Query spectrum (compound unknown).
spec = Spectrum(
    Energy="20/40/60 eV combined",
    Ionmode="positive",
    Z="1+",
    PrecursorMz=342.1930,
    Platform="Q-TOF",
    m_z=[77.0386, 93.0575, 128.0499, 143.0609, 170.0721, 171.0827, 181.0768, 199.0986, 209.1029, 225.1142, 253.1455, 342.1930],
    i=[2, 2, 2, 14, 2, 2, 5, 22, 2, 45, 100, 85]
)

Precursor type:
[M+H]+
Formula:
C18H23N5O2
SMILES:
C1C(OC(=O)N(C)C)CCCN1c1cc(Nc2ccccc2)ncn1
